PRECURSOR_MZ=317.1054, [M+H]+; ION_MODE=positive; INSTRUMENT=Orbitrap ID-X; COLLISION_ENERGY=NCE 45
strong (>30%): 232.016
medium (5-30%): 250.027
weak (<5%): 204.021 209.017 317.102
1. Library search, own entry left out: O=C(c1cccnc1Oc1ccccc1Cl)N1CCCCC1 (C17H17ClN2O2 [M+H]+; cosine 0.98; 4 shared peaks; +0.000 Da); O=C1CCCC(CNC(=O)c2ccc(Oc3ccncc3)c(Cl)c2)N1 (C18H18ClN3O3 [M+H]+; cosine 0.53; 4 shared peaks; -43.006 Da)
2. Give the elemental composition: C17H17ClN2O2
3. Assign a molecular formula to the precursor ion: C17H18ClN2O2+
4. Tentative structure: Cc1ccc(NCN2C(=O)C3C4C=CC(C4)C3C2=O)cc1Cl
